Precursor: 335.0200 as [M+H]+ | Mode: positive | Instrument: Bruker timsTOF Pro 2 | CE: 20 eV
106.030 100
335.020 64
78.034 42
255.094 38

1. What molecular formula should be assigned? C15H12BrFN2O
2. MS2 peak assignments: 255.094 C15H12FN2O+; 106.030 C6H4NO+; 78.034 C5H4N+
3. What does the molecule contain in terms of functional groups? amide; benzene ring; pyridine; aryl fluoride; aryl bromide
4. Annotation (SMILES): c1cccc(C(=O)N2CCCc3c(F)cc(Br)cc32)n1
5. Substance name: 7-bromo-5-fluoro-1-(pyridine-2-carbonyl)-1,2,3,4-tetrahydroquinoline
